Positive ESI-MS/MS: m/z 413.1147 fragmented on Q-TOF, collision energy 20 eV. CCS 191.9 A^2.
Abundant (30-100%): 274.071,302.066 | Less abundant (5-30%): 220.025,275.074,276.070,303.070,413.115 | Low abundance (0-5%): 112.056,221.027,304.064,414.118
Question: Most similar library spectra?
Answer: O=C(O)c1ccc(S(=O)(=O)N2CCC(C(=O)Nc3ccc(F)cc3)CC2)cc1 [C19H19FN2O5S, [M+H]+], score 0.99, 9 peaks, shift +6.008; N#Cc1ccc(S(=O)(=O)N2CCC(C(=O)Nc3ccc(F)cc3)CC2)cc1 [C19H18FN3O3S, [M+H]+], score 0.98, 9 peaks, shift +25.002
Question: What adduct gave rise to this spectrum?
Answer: [M+H]+
Question: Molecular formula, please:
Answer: C19H19F3N2O3S
Question: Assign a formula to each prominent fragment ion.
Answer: 302.066 C13H14F2NO3S+
Question: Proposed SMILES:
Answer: O=C(Nc1ccc(F)cc1)C1CCN(S(=O)(=O)c2ccc(C(F)F)cc2)CC1
